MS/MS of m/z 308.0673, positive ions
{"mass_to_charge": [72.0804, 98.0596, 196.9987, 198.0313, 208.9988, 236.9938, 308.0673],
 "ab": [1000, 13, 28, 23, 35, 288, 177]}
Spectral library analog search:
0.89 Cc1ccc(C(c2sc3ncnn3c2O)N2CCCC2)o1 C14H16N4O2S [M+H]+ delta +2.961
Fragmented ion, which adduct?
[M+H]+
What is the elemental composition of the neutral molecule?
C11H12F3N3O2S
Annotate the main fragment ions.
236.9938 C7H4F3N2O2S+, 208.9988 C6H4F3N2OS+, 72.0804 C4H10N+
Give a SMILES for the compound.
O=C(CSc1nc(=O)cc(C(F)(F)F)[nH]1)N1CCCC1
MS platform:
Orbitrap ID-X
CE:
NCE 20%
